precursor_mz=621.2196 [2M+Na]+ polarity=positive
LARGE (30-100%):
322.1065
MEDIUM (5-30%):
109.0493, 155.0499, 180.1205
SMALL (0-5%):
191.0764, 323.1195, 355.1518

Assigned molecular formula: C17H17NO4
Main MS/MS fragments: 155.0499 C11H7O+
Best-matching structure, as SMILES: O=C(O)CC1CN(C(=O)c2ccc3ccccc3c2)CCO1
What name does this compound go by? 2-[4-(naphthalene-2-carbonyl)morpholin-2-yl]acetic acid
MS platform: Bruker timsTOF Pro 2
Energy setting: 60 eV
CCS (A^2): 244.2
